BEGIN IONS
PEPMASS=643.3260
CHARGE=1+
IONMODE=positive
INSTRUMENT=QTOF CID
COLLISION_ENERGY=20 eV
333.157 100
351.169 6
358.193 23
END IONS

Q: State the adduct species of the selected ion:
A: [2M+Na]+
Q: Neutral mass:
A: 310.1681
Q: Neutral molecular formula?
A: C19H22N2O2
